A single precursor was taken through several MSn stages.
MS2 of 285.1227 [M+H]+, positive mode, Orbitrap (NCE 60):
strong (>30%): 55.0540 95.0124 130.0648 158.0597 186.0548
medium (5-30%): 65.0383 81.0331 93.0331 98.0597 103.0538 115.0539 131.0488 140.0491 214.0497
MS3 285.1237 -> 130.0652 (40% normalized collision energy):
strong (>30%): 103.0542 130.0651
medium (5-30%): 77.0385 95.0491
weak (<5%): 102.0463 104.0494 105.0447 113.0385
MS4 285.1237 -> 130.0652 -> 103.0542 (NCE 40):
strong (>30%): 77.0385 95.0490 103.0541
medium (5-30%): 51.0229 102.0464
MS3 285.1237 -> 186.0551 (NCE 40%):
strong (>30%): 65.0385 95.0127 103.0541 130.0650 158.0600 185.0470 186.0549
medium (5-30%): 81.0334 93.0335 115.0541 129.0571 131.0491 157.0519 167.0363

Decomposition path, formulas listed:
C16H17N2O3+ -(C7H9NO3)-> C9H8N+ -(CHN)-> C8H7+
C16H17N2O3+ -(C5H9NO)-> C11H8NO2+
1. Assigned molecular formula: C16H16N2O3
2. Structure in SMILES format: O=C(c1cccc(NC(=O)c2ccco2)c1)N1CCCC1
3. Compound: N-[3-(1-pyrrolidinylcarbonyl)phenyl]-2-furamide
